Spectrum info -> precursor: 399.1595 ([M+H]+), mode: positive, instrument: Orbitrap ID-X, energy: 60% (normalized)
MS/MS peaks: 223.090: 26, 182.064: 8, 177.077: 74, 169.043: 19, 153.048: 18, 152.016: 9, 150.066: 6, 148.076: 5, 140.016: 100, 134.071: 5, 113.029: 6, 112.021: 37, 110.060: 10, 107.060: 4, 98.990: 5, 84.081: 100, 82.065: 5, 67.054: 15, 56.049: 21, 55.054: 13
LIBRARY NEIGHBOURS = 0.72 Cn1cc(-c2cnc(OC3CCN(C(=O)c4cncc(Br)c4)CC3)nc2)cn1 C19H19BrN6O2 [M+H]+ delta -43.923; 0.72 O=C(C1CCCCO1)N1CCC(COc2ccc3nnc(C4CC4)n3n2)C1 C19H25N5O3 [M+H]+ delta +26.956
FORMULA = C19H22N6O2S
SMILES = Cc1ncc(CC(=O)N2CCC(Oc3ncc(-c4cnn(C)c4)cn3)CC2)s1
